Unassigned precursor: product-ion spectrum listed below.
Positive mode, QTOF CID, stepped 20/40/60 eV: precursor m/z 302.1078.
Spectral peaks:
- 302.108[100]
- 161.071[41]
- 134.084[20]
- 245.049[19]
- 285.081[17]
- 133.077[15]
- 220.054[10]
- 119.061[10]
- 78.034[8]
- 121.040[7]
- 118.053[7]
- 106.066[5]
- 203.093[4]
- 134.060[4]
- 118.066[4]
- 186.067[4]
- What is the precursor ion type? [M+H]+
- Best-fit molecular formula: C14H15N5OS
- Translate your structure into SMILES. O=C(Nc1nnc(C2CC2)s1)c1ccc(NC2CC2)nc1
